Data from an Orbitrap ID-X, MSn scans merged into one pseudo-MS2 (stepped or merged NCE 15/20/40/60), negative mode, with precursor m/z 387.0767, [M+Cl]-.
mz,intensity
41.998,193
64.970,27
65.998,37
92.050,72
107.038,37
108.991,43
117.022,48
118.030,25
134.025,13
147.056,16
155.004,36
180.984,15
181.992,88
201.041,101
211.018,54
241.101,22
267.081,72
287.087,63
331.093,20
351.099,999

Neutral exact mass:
352.1068
Precursor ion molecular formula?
C14H19ClF3N2O3S-
Product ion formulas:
351.099 C14H18F3N2O3S-, 287.087 C12H16FN2O3S-, 211.018 C8H7N2O3S-, 181.992 C7H4NO3S-, 108.991 C3F3O-, 92.050 C6H6N-, 41.998 CNO-
Which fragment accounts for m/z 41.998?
CNO-
Which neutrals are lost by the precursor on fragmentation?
ClH (hydrogen chloride) to 351.099
Which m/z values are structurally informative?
41.998 = cyanate
Best-fit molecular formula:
C14H19F3N2O3S
How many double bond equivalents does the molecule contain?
5
Which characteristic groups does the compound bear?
amide; sulfonamide; benzene ring; trifluoromethyl
What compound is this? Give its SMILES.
FC(F)(F)CC(=O)Nc1ccc(S(=O)(=O)N(C)CCCC)cc1
